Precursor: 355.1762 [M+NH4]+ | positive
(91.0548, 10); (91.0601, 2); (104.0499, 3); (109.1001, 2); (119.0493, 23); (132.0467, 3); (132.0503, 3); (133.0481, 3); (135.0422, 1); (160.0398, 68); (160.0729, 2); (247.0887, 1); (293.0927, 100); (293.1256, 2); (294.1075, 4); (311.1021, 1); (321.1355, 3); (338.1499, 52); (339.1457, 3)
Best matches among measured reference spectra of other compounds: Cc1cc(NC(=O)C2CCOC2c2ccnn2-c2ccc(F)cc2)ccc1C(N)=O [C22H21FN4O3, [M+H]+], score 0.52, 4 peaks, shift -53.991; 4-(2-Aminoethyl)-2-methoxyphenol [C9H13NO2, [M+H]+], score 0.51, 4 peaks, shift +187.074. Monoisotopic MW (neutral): 337.1426. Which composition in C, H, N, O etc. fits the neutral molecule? C19H19N3O3. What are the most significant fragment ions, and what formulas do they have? 338.1499 C19H20N3O3+; 293.0927 C17H13N2O3+; 160.0398 C9H6NO2+; 119.0493 C8H7O+; 104.0499 C7H6N+; 91.0548 C7H7+. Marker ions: 91.0548 = benzyl/tropylium. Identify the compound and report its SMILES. CCNC(=O)c1cccc(CNC(=O)c2ccc3c(c2)CC(=O)N3)c1. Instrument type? Bruker timsTOF Pro 2. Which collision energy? stepped 20/40/60 eV. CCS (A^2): 194.6.
